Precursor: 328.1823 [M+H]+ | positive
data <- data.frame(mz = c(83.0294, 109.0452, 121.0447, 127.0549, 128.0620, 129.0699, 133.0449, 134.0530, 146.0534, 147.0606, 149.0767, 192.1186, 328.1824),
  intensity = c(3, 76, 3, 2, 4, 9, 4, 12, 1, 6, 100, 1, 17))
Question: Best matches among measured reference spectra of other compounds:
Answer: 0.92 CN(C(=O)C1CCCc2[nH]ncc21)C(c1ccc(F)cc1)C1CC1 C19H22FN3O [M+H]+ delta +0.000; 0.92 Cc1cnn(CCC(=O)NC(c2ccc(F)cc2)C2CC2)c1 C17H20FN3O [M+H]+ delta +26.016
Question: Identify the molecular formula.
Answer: C19H22FN3O
Question: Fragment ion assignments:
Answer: 149.0767 C10H10F+, 147.0606 C10H8F+, 134.0530 C9H7F+, 133.0449 C9H6F+, 129.0699 C10H9+, 109.0452 C7H6F+
Question: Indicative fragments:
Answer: 109.0452 = fluorobenzyl
Question: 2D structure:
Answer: CN(CC(=O)NCc1cccnc1)C(c1ccc(F)cc1)C1CC1
Question: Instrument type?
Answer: Bruker timsTOF Pro 2
Question: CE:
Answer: stepped 20/40/60 eV
Question: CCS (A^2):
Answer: 178.8
